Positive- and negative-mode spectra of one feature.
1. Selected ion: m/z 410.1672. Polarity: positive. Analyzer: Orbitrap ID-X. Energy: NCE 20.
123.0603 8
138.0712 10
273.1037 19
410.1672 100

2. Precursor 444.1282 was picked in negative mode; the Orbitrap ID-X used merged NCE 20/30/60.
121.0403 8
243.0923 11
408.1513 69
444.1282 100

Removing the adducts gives 409.1599 from 410.1672 as [M+H]+; 409.1588 from 444.1282 as [M+Cl]-.
{"formula": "C23H21F2N3O2", "fragments": "from the [M+H]+ precursor, 273.1037 C15H14FN2O2+, 138.0712 C8H9FN+, 123.0603 C8H8F+", "smiles": "Cc1cc(CNC(=O)c2cncc(C(=O)NCc3ccc(F)c(C)c3)c2)ccc1F"}
